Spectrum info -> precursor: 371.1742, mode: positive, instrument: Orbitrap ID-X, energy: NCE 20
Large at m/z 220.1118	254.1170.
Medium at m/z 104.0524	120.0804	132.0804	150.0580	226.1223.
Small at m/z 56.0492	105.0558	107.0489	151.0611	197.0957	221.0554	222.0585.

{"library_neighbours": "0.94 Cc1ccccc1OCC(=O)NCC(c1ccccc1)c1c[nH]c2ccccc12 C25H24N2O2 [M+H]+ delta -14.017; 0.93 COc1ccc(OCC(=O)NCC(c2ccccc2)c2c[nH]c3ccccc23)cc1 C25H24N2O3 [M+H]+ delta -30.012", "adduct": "[M+H]+", "candidate_formulas": "C15H30O8S (+2.1 ppm), C14H20F2N8O2 (-2.2 ppm), C18H27ClN2O4 (+2.7 ppm), C16H32ClFN2S2 (-2.8 ppm), C24H22N2O2 (-3.3 ppm); 37 CHNOPSFCl formulas within 5 ppm", "formula": "C24H22N2O2", "fragments": "254.1170 C16H16NO2+; 226.1223 C15H16NO+; 220.1118 C16H14N+; 132.0804 C9H10N+; 120.0804 C8H10N+", "smiles": "O=C(COc1ccccc1)NCC(c1ccccc1)c1c[nH]c2ccccc12"}
